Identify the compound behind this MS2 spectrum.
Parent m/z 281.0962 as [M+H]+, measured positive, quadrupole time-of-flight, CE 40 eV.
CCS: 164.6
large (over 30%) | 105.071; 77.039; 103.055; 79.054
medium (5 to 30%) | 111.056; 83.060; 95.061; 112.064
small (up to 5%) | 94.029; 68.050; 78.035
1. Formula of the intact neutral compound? C13H16N2O3S
2. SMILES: CCc1ccccc1S(=O)(=O)NCCc1cnoc1
